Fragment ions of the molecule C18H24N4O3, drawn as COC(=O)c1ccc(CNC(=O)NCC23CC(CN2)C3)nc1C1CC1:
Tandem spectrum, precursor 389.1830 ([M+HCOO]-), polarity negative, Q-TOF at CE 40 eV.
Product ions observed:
small (up to 5%): 145.0741. medium (5 to 30%): 190.0763 [C10H10N2O2-], 190.0720, 189.0664 [C10H9N2O2-], 231.0704. large (over 30%): 205.0972 [C11H13N2O2-].
